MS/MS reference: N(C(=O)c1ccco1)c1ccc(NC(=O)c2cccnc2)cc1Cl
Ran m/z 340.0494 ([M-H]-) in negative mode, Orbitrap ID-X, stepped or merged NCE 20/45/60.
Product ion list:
41.9980 (71, CNO-), 143.0607 (38), 199.0503 (52, C11H7N2O2-), 225.0295 (81, C12H5N2O3-), 272.0221 (100, C13H7ClN3O2-), 304.0719 (109, C17H10N3O3-), 340.0493 (999, C17H11ClN3O3-)
